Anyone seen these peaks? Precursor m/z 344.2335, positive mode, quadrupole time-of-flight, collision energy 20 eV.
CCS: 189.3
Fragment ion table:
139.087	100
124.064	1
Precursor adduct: [M+H]+
Elemental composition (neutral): C20H29N3O2
Identify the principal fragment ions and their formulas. 139.087 C7H11N2O+
Structure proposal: COc1c(CN2CCC(OCc3ccccc3C)CC2)c(C)nn1C
